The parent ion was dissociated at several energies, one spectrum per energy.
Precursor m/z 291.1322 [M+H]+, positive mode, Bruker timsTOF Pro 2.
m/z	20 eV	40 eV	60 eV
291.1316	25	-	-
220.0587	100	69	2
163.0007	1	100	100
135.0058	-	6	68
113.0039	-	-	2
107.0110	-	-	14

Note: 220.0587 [C9H9F3NO2+] is the top peak at low CE, replaced by 163.0007 [C6H2F3O2+] once the energy is high.
Question: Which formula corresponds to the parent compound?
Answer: C13H17F3N2O2
Question: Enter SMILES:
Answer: CN(CCN1CCCC1)C(=O)c1ccoc1C(F)(F)F
